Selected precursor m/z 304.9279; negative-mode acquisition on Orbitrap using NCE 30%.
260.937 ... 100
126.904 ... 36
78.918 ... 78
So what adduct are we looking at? [M-H]-. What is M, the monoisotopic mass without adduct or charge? 305.9350. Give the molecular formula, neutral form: C13H7BrO2S. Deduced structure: O=C(O)c1sc2c(ccc3ccccc32)c1Br. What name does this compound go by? 3-bromonaphtho[1,2-b]thiophene-2-carboxylic acid.
